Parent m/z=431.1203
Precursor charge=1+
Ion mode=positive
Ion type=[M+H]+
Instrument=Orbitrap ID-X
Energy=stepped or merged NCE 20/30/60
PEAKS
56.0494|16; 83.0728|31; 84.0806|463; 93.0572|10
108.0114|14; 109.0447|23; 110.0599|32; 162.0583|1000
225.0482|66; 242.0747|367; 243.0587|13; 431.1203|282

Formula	C20H22N4O3S2
Fragments	242.0747 C13H12N3S+; 162.0583 C6H12NO2S+; 84.0806 C5H10N+
Smiles	CS(=O)(=O)N1CCCCC1C(=O)N(Cc1ccccn1)c1nc2ccccc2s1
